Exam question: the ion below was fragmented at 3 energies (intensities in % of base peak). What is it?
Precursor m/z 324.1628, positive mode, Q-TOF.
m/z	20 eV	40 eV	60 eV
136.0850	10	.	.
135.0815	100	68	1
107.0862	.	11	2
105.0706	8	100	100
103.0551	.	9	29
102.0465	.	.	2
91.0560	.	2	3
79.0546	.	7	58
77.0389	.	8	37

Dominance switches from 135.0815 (C9H11O+) to 105.0706 (C8H9+) across the collision energy range.
Q: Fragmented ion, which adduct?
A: [M+H]+
Q: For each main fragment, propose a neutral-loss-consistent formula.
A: 135.0815 C9H11O+; 107.0862 C8H11+; 105.0706 C8H9+; 103.0551 C8H7+; 79.0546 C6H7+; 77.0389 C6H5+
Q: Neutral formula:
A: C17H25NO3S
Q: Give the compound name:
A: N-cyclopentyl-2-[(2-methoxy-5-methylphenyl)methanesulfinyl]propanamide
Q: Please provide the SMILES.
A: COc1ccc(C)cc1CS(=O)C(C)C(=O)NC1CCCC1
